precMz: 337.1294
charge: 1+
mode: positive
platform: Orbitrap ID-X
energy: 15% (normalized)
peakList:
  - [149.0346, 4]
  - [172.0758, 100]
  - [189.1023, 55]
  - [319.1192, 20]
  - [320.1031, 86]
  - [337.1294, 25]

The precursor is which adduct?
[M+H]+
Product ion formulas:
320.1031 C18H14N3O3+; 319.1192 C18H15N4O2+; 189.1023 C11H13N2O+; 172.0758 C11H10NO+; 149.0346 C7H5N2O2+
Determine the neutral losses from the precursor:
H3N (ammonia) to 320.1031, H2O (water) to 319.1192
Which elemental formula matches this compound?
C18H16N4O3
Give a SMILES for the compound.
c1ccc2c(c1)cc(CNC(=O)c1cccnc1C(N)=O)c(=O)n2C
